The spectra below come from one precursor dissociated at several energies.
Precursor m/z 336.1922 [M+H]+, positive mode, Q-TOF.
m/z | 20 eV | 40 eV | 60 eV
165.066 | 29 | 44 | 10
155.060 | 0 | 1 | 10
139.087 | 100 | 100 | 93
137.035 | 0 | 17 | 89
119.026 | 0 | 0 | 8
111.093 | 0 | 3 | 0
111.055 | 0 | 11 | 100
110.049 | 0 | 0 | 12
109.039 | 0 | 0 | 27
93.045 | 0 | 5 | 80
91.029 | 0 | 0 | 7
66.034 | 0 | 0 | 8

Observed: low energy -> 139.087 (C7H11N2O+) base peak; high energy -> 111.055 (C5H7N2O+) base peak.
Formula: C17H25N3O4
Smiles: CCn1cccc(NC(=O)NC2CCOC3(CCOCC3)C2)c1=O
